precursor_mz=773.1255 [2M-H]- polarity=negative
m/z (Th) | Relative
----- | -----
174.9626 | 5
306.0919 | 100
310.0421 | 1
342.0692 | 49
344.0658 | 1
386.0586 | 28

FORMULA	C15H18ClN3O5S
SMILES	c1(C)nn(CCOC)c(C)c1NS(=O)(=O)c1ccc(C(=O)O)c(Cl)c1
NAME	2-chloro-4-{[1-(2-methoxyethyl)-3,5-dimethyl-1H-pyrazol-4-yl]sulfamoyl}benzoic acid
INSTRUMENT	Bruker timsTOF Pro 2
COLLISION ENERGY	40 eV
CCS	258.6
